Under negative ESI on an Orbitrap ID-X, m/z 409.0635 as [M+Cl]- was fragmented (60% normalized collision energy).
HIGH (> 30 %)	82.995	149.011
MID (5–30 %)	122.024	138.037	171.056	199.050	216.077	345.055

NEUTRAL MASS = 374.0936
PRECURSOR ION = C18H18ClN2O5S-
FRAGMENTS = 345.055 C16H13N2O5S-, 171.056 C10H7N2O-, 82.995 C4H3S-
FORMULA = C18H18N2O5S
RDBE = 11
GROUPS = amide, lactam, benzene ring, morpholine, thiophene
SMILES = O=C(Nc1ccc2c(c1)OCCO2)C1COCC(=O)N1Cc1cccs1
